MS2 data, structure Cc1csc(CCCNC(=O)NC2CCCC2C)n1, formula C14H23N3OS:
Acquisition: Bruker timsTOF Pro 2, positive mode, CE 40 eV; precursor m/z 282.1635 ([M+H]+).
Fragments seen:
ABUNDANT [30-100%]:
140.054 [C7H10NS+]
LESS ABUNDANT [5-30%]:
112.022 [C5H6NS+] 183.059 [C8H11N2OS+]
